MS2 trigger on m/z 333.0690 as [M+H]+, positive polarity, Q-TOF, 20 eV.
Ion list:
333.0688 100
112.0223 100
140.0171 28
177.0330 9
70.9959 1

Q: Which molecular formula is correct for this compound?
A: C14H12F4N2OS
Q: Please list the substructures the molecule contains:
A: amide, benzene ring, thiazole, trifluoromethyl, aryl fluoride
Q: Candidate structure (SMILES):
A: Cc1nc(CC(=O)NC(c2ccc(F)cc2)C(F)(F)F)cs1
